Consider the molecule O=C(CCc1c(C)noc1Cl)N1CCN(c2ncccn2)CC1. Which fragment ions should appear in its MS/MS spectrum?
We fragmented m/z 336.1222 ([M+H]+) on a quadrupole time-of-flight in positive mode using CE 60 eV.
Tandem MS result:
75.996 20 <C2H3ClN+>
78.035 4 <C5H4N+>
79.031 11
80.051 13 <C5H6N+>
81.046 4 <C4H5N2+>
95.062 14 <C5H7N2+>
96.057 7 <C4H6N3+>
102.012 5 <C4H5ClN+>
106.041 2
108.045 2 <C6H6NO+>
108.057 3
120.057 7
122.073 100
130.007 8 <C5H5ClNO+>
133.064 7
146.072 3
148.088 15
149.086 4
Collision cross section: 164.2
